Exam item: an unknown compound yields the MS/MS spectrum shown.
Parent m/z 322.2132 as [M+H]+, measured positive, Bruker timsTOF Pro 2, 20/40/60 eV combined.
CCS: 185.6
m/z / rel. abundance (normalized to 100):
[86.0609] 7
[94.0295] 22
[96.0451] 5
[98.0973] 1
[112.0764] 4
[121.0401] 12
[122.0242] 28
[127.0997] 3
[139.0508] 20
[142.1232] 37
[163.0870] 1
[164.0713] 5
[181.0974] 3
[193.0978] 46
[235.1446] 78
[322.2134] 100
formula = C17H27N3O3
smiles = CC(C)Oc1cncc(C(=O)NC(C)(C)CN2CCOCC2)c1
